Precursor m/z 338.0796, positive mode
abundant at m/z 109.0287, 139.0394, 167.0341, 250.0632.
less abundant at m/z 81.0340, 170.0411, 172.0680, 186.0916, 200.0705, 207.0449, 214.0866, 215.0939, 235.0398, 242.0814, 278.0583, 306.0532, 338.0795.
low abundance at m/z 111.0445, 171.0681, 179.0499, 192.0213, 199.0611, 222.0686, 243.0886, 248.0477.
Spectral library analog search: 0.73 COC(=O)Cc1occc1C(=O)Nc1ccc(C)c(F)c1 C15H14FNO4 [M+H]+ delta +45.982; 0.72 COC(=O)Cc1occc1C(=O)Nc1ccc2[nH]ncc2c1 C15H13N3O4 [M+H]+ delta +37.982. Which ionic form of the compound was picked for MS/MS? [M+H]+. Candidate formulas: C15H8FN7O2 (-0.1 ppm), C16H16ClNO5 (+1.8 ppm), C11H17Cl2F4N3 (-3.7 ppm), C17H17ClFNOS (+5.9 ppm); 91 CHNOPSFCl formulas within 10 ppm. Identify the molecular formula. C16H16ClNO5. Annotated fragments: 306.0532 C15H13ClNO4+; 278.0583 C14H13ClNO3+; 250.0632 C13H13ClNO2+; 200.0705 C12H10NO2+; 186.0916 C12H12NO+; 167.0341 C8H7O4+; 139.0394 C7H7O3+; 109.0287 C6H5O2+. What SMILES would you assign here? COC(=O)Cc1occc1C(=O)N(C)c1ccc(OC)c(Cl)c1. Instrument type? Bruker timsTOF Pro 2. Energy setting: stepped 20/40/60 eV. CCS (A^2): 174.9.
